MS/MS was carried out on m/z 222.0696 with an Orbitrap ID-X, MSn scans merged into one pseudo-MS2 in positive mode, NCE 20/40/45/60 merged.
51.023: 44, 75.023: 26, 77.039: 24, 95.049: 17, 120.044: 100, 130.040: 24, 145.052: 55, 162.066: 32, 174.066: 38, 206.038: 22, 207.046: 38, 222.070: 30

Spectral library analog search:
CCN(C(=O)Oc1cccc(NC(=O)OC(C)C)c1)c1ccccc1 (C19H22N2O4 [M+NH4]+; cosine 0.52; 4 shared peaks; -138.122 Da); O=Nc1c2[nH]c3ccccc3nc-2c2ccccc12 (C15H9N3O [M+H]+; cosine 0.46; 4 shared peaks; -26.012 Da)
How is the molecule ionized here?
[M+H]+
Neutral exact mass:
221.0623
Top-ranked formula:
C10H11N3OS
Which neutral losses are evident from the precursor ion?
CH3 (a methyl radical) to 207.046; CH4S (methanethiol) to 174.066
Candidate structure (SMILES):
COc1ccccc1-c1nc(SC)n[nH]1
